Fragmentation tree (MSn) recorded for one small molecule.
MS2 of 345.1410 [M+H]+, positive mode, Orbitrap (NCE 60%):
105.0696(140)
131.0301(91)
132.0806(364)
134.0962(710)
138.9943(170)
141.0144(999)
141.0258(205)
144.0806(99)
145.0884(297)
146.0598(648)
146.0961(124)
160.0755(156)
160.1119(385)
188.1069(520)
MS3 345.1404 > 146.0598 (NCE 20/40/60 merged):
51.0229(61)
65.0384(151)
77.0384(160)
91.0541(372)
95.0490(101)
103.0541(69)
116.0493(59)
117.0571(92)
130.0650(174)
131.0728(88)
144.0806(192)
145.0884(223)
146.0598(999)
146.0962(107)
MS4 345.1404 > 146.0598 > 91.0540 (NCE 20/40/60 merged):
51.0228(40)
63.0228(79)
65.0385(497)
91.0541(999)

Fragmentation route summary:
C19H19F2N2O2+ -(C10H11F2NO)-> C9H8NO+ -(C2HNO)-> C7H7+
{"formula": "C19H18F2N2O2", "smiles": "Cc1ccc(N2CCC(NC(=O)c3cc(F)cc(F)c3)C2=O)cc1C"}
